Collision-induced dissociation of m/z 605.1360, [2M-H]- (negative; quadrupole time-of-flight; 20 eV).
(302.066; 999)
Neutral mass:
303.0718
Based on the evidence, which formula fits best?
C13H12F3NO4
